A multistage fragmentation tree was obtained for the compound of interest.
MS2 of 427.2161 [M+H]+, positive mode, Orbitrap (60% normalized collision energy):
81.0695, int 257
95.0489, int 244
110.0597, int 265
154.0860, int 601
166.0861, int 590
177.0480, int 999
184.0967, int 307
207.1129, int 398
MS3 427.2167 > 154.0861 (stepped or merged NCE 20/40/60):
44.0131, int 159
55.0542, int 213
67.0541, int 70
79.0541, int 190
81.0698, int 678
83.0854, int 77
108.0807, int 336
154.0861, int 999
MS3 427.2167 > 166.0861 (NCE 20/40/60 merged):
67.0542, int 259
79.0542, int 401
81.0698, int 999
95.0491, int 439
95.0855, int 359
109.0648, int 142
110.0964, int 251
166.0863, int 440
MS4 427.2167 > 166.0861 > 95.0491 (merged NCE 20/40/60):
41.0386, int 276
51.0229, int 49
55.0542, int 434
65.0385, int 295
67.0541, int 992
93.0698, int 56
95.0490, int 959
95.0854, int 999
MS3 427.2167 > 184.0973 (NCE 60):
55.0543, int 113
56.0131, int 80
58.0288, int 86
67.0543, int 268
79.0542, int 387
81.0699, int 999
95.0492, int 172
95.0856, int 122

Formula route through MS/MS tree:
C23H31N4O2S+ -(C15H19N3S)-> C8H12NO2+
C23H31N4O2S+ -(C14H19N3S)-> C9H12NO2+ -(C3H5NO)-> C6H7O+
formula: C23H30N4O2S
smiles: O=C1C2CCCCC2C(=O)N1CCCCN1CCN(c2nsc3ccccc23)CC1
name: Perospirone
